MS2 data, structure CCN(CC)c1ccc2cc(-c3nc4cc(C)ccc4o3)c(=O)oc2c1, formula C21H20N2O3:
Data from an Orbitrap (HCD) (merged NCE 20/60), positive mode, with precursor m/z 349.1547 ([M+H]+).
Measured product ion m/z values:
strong (>30%): 305.0925 [C18H13N2O3+] 349.1547 [C21H21N2O3+]
medium (5-30%): 261.1025 [C17H13N2O+] 291.0890 319.1080 [C19H15N2O3+]
weak (<5%): 221.0837 249.1024 [C16H13N2O+] 277.0977 [C17H13N2O2+]
